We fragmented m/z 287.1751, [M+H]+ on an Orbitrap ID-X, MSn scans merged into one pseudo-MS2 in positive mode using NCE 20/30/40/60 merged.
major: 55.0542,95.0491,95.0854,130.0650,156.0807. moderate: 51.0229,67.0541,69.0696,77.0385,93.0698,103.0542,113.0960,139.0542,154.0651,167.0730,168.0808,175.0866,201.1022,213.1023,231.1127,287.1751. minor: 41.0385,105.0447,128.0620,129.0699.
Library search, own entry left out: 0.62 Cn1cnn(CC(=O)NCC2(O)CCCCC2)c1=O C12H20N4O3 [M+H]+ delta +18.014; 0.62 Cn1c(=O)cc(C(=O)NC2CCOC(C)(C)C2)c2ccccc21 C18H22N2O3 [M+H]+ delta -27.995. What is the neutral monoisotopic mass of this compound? 286.1681. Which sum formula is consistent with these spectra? C17H22N2O2. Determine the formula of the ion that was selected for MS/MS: C17H23N2O2+. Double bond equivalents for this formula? 8. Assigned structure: CC1(C)CC(NC(=O)Cn2ccc3ccccc32)CCO1.
